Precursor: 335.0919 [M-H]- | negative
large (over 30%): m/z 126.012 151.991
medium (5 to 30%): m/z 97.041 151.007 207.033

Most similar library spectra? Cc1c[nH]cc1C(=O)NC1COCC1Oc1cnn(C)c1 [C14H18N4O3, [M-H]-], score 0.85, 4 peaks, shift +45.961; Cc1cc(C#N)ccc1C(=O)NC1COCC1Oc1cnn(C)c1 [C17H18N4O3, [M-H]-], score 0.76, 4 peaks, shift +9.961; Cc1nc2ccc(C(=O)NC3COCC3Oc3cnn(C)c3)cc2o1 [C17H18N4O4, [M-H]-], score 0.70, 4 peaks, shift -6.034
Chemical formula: C15H17ClN4O3
How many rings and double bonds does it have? 9
Annotation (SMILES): C1OCC(Oc2cnn(C)c2)C1NC(=O)Cc1ccncc1Cl
Instrument: Bruker timsTOF Pro 2
CE: 40 eV
CCS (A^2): 173.6
